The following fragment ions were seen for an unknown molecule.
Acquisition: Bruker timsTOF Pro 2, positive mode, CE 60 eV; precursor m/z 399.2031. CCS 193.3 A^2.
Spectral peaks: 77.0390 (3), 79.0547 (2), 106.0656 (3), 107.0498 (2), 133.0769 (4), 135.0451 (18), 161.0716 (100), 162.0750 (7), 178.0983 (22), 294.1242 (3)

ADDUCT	[M+H]+
FORMULA	C21H26N4O4
NAME	2-hydroxy-3-methyl-N-{[3-(morpholine-4-carbonyl)-4H,5H,6H,7H-pyrazolo[1,5-a]pyridin-5-yl]methyl}benzamide
SMILES	Cc1cccc(C(=O)NCC2CCn3ncc(C(=O)N4CCOCC4)c3C2)c1O
